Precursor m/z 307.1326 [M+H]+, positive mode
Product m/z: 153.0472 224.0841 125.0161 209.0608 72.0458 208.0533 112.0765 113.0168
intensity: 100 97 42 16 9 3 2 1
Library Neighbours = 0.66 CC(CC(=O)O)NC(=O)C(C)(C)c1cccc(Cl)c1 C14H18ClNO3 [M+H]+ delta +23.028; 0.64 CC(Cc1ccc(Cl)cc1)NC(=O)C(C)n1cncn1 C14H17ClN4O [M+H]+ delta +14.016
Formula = C15H19ClN4O
Precursor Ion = C15H20ClN4O+
Fragments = 224.0841 C12H15ClNO+; 208.0533 C11H11ClNO+; 153.0472 C9H10Cl+; 125.0161 C7H6Cl+; 72.0458 C3H6NO+
Diagnostic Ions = 125.0161 = chlorobenzyl
Smiles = C(C)(C)(C(=O)NCCn1cnnc1C)c1cccc(Cl)c1
Instrument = Bruker timsTOF Pro 2
Collision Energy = 40 eV
Ccs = 166.6
